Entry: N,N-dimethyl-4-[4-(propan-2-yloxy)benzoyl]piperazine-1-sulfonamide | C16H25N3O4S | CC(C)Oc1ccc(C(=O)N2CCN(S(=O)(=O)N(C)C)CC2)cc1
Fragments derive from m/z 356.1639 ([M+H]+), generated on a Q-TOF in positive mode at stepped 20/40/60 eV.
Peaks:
          peak_mz RelativeIntensity
-----------------------------------
           93.034                15
          121.029               100
          163.076                64
